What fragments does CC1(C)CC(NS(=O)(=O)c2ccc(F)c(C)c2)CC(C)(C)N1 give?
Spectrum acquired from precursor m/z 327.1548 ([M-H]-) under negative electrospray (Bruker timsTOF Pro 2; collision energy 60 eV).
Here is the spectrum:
strong (>30%): 109.0462 [C7H6F-] 124.0566 173.0065 188.0182 [C7H7FNO2S-]
medium (5-30%): 63.9619 [O2S-]
weak (<5%): 148.0553 148.0589 150.0705
